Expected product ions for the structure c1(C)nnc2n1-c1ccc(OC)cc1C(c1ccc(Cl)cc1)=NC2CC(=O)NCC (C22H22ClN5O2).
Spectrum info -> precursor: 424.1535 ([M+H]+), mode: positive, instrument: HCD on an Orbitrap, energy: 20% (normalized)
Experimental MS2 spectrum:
- S (> 30 %): 424.1536 [C22H23ClN5O2+]
- M (5–30 %): 379.0956 [C20H16ClN4O2+]
- W (≤ 5 %): 337.0850 [C18H14ClN4O+]
